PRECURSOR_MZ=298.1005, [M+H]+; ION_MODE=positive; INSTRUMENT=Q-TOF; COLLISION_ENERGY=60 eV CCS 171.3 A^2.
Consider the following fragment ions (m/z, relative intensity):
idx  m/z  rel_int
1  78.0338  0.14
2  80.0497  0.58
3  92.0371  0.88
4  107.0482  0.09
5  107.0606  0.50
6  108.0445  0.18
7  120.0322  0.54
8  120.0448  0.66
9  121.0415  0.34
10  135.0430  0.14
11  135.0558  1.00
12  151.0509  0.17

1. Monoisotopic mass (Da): 297.0925
2. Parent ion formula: C13H14F2N3O3+
3. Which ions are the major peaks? 120.0322 C6H4N2O+, 108.0445 C6H6NO+, 92.0371 C5H4N2+, 80.0497 C5H6N+, 78.0338 C5H4N+
4. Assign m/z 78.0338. C5H4N+
5. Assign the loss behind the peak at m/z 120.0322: C7H10F2NO2
6. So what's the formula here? C13H13F2N3O3
7. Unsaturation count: 8
8. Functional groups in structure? methoxy, pyridine
9. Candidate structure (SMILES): COc1cnccc1-c1noc(C2CCC(F)(F)CO2)n1
